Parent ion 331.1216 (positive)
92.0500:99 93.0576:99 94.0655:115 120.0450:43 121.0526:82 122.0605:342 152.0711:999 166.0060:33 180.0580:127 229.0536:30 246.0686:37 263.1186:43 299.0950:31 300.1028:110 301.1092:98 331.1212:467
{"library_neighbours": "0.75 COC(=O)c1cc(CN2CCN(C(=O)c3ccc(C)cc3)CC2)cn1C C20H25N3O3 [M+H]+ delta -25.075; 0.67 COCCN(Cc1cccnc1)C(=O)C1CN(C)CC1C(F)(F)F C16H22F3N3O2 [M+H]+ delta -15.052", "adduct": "[M+H]+", "candidate_formulas": "C18H19ClN2O2 (+2.5 ppm), C17H24Cl2O2 (-3.1 ppm), C12H20F2O8 (+5.1 ppm), C11H13F3N8O (-6.4 ppm), C11H18N6O4S (+10.0 ppm); 69 CHNOPSFCl formulas within 10 ppm", "formula": "C18H19ClN2O2", "fragments": "301.1092 C17H18ClN2O+, 300.1028 C17H17ClN2O+, 180.0580 C10H11ClN+, 152.0711 C8H10NO2+, 122.0605 C7H8NO+, 94.0655 C6H8N+, 93.0576 C6H7N+, 92.0500 C6H6N+", "neutral_losses": "CH2O (formaldehyde) to 301.1092", "groups": "amide, methoxy, benzene ring, pyridine, aryl chloride", "smiles": "c1cc(Cl)cc2c1N(C(=O)c1cncc(COC)c1)CCCC2", "instrument": "Bruker timsTOF Pro 2", "collision_energy": "40 eV"}
